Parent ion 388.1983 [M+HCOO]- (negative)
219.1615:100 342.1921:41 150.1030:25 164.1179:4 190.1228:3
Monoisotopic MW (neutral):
343.2008
Formula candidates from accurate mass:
C10H29N7O4S (-0.2 ppm), C15H29ClF3N3 (-0.3 ppm), C13H26ClN9 (+0.4 ppm), C18H25N5O2 (-2.1 ppm); 28 CHNOPSFCl formulas within 10 ppm
From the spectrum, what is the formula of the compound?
C18H25N5O2
What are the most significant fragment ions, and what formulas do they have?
342.1921 C18H24N5O2-, 219.1615 C12H19N4-, 150.1030 C8H12N3-
Structural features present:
urea, piperazine, furan, pyrimidine
Putative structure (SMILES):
C1CN(C(=O)NCc2ccoc2)CCN1c1cc(C)nc(C(C)C)n1
Name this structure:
N-[(furan-3-yl)methyl]-4-[6-methyl-2-(propan-2-yl)pyrimidin-4-yl]piperazine-1-carboxamide
MS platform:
Bruker timsTOF Pro 2
Energy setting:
20/40/60 eV combined
Collision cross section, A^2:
206.6
